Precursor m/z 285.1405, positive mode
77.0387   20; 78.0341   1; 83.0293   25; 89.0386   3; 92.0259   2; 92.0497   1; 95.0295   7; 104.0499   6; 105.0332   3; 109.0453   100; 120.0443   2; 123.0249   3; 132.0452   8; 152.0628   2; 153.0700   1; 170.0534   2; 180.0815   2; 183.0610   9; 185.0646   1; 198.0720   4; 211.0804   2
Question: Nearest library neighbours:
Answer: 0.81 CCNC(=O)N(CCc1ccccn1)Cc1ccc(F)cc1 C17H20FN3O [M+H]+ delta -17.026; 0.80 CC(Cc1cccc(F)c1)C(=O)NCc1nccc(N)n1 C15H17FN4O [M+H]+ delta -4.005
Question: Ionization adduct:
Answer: [M+H]+
Question: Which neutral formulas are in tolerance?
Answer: C11H25ClN2O2S (+2.5 ppm), C17H17FN2O (+2.6 ppm), C7H18F2N8S (-3.9 ppm), C12H17F5N2 (+7.2 ppm); 25 CHNOPSFCl formulas within 10 ppm
Question: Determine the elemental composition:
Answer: C17H17FN2O
Question: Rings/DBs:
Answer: 10
Question: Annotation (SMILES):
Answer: O=C(NC1CC1)c1ccccc1NCc1cccc(F)c1
Question: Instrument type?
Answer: Bruker timsTOF Pro 2
Question: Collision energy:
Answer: 60 eV
Question: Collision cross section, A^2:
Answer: 165.9
